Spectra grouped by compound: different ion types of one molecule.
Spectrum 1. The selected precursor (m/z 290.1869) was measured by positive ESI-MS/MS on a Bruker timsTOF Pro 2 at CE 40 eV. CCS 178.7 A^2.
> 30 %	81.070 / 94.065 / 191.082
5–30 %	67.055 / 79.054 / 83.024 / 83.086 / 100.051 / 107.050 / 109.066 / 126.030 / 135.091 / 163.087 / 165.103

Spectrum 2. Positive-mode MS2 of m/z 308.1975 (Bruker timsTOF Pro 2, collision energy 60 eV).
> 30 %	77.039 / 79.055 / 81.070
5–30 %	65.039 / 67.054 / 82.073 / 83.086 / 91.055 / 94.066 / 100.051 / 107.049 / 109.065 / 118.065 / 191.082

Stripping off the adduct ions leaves 307.1902 from 290.1869 as [M+H-H2O]+; 307.1902 from 308.1975 as [M+H]+.
Elemental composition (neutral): C16H25N3O3. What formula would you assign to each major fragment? from the [M+H-H2O]+ precursor, 191.082 C10H11N2O2+, 107.050 C7H7O+, 94.065 C6H8N+, 81.070 C6H9+, 79.054 C6H7+. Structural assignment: O=C(Cc1noc(CC2(O)CCCC2)n1)NC1CCCCC1.
